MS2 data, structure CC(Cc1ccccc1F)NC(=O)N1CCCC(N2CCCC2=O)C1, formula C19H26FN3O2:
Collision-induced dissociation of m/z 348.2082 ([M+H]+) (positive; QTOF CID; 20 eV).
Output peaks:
84.081 ... 0.02 = C5H10N+, 169.134 ... 1.00 = C9H17N2O+, 195.113 ... 0.14 = C10H15N2O2+, 348.208 ... 0.13 = C19H27FN3O2+
Collision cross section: 181.8
